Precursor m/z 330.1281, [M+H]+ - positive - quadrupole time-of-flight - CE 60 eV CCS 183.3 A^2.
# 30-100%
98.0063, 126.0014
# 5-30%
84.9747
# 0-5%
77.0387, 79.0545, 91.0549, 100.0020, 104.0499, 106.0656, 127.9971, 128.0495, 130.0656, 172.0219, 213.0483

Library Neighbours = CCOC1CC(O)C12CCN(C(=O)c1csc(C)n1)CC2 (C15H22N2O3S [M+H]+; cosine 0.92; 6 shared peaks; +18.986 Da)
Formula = C17H19N3O2S
Fragments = 126.0014 C5H4NOS+, 98.0063 C4H4NS+
Smiles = Cc1nc(C(=O)Nc2cccc(C(=O)N3CCCC3)c2C)cs1
